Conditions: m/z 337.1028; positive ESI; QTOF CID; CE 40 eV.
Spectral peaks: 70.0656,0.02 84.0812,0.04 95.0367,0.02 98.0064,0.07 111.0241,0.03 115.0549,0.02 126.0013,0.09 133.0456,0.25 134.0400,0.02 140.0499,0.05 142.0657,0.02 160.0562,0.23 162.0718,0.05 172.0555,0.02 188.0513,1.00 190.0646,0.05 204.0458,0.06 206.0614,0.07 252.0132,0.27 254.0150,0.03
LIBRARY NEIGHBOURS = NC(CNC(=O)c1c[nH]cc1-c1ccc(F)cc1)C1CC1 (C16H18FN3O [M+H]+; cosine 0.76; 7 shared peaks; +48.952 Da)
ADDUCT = [M+H]+
CANDIDATE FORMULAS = C16H17FN2O3S (+3.4 ppm), C15H19ClF2O4 (+4.6 ppm), C11H23F2O5PS (-5.0 ppm), C11H24Cl2FN2O2P (+5.6 ppm), C17H18FO4P (+8.5 ppm); 94 CHNOPSFCl formulas within 10 ppm
FORMULA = C16H17FN2O3S
GROUPS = sulfonamide; benzene ring; pyridine; aryl fluoride
SMILES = CN(CC1CC1)S(=O)(=O)c1cccnc1Oc1ccc(F)cc1
